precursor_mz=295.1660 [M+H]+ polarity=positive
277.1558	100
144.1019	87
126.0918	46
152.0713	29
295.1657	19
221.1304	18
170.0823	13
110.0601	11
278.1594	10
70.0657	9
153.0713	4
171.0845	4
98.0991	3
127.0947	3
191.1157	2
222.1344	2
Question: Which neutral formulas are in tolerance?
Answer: C16H18N6 (-1.9 ppm), C15H22N2O4 (+2.6 ppm), C13H27O5P (-3.0 ppm), C9H23N6O3P (+6.1 ppm), C12H26N2O4S (-8.9 ppm); 22 CHNOPSFCl formulas within 10 ppm
Question: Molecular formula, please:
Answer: C15H22N2O4
Question: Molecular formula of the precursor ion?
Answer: C15H23N2O4+
Question: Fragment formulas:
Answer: 277.1558 C15H21N2O3+; 144.1019 C7H14NO2+; 126.0918 C7H12NO+
Question: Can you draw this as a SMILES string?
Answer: Cc1noc(C)c1CCC(=O)N(CC(C)C(=O)O)C1CC1
Question: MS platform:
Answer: Bruker timsTOF Pro 2
Question: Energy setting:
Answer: 20 eV
Question: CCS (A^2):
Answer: 161.7
